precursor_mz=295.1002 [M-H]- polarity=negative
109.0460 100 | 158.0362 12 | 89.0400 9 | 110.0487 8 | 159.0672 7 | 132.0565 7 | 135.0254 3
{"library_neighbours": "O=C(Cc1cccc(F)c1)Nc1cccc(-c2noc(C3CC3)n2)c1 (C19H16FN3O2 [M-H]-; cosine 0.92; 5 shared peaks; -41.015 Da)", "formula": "C16H13FN4O", "groups": "amide; benzene ring; aryl fluoride", "smiles": "O=C(Cc1cccc(F)c1)Nc1cccc(-n2cnnc2)c1", "instrument": "Bruker timsTOF Pro 2", "collision_energy": "40 eV", "ccs": "172.9"}
